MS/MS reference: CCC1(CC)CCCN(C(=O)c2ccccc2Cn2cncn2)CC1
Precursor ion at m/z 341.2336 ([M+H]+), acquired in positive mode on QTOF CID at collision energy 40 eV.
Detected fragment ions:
strong [30-100%] | 272.201 [C18H26NO+]
medium [5-30%] | 119.050 [C8H7O+], 134.061 [C8H8NO+], 146.061 [C9H8NO+], 186.067 [C10H8N3O+]
weak [0-5%] | 159.056
Collision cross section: 188.4
